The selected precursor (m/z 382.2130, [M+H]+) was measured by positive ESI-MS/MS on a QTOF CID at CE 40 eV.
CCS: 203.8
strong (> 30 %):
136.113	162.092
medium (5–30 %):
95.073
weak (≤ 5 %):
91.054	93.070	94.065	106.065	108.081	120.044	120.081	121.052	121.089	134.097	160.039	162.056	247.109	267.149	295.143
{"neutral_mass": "381.2052", "precursor_ion": "C22H28N3O3+", "fragments": "162.092 C10H12NO+; 136.113 C9H14N+; 95.073 C6H9N+", "formula": "C22H27N3O3", "rdbe": "11", "groups": "amide; benzene ring; morpholine", "smiles": "Cc1c(NC(=O)c2cc(C)n(C3CC3)c2C)cccc1C(=O)N1CCOCC1"}
